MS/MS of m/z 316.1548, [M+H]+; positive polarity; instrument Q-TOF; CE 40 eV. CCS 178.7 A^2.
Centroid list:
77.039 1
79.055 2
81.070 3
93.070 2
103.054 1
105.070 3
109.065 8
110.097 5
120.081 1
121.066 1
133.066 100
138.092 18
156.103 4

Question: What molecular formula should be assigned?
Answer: C18H21NO4
Question: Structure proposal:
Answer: O=C(O)C1CC12CCN(C(=O)Cc1ccc3c(c1)CCO3)CC2
Question: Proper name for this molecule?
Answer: 6-[2-(2,3-dihydro-1-benzofuran-5-yl)acetyl]-6-azaspiro[2.5]octane-1-carboxylic acid
